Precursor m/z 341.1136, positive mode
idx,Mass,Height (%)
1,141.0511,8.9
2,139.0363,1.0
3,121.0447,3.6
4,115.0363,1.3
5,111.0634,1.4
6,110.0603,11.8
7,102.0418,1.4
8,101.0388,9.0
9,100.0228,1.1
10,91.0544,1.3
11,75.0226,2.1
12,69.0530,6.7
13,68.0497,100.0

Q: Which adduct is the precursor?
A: [M+H]+
Q: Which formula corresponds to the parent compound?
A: C16H18F2N2O2S
Q: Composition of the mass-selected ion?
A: C16H19F2N2O2S+
Q: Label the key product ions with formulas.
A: 141.0511 C8H7F2+, 121.0447 C8H6F+, 110.0603 C6H8NO+, 101.0388 C8H5+, 68.0497 C4H6N+
Q: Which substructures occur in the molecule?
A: amide; thioether; benzene ring; aryl fluoride
Q: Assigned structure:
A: Cc1noc(C)c1CSCC(=O)NC(C)c1ccc(F)c(F)c1
Q: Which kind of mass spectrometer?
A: Bruker timsTOF Pro 2
Q: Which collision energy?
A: 60 eV
Q: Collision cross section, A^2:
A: 166.1
